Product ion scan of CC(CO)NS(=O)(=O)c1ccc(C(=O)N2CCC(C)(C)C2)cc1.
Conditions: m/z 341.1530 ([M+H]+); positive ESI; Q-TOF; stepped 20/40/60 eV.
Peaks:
104.0261 (65), 118.0656 (51), 146.0607 (62), 174.1286 (263), 184.0077 (79), 184.9911 (89), 187.1001 (111), 202.1235 (183), 266.0852 (94), 283.1124 (136), 284.0978 (221), 341.1535 (999)
Collision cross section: 187.9
